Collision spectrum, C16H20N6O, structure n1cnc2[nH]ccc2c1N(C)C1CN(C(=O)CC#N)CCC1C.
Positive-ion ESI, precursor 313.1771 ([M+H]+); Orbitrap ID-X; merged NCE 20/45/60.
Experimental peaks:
149.082(100%) <C7H9N4+>
313.178(66%) <C16H21N6O+>
98.097(30%) <C6H12N+>
173.083(23%) <C9H9N4+>
81.070(11%) <C6H9+>
165.103(9%) <C9H13N2O+>
124.076(7%) <C7H10NO+>
56.050(6%) <C3H6N+>
134.059(4%) <C6H6N4+>
93.045(4%) <C5H5N2+>
69.070(3%) <C5H9+>
82.065(3%) <C5H8N+>
122.071(3%) <C6H8N3+>
79.054(3%) <C6H7+>
132.056(3%) <C7H6N3+>
246.172(2%) <C13H20N5+>
